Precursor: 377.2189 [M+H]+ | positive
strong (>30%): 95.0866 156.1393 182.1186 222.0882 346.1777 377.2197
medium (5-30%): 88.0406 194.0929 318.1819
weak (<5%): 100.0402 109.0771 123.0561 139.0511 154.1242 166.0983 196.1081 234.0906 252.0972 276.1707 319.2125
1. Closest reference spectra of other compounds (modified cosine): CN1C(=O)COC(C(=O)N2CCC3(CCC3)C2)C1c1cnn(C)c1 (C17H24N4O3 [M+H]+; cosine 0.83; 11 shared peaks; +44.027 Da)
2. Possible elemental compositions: C10H30FN8O4P (+1.2 ppm), C19H28N4O4 (+1.5 ppm), C12H25F5N8 (-1.6 ppm), C17H33N2O5P (-2.9 ppm), C13H30F2N4O6 (-4.6 ppm); 44 CHNOPSFCl formulas within 10 ppm
3. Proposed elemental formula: C19H28N4O4
4. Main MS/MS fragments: 346.1777 C18H24N3O4+; 222.0882 C10H12N3O3+; 182.1186 C10H16NO2+; 156.1393 C9H18NO+; 95.0866 C7H11+
5. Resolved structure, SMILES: CN1C(=O)COC(C(=O)N2CCOCC3(CCCC3)C2)C1c1cnn(C)c1
6. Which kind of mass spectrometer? Bruker timsTOF Pro 2
7. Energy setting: 20 eV
8. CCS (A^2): 191.5
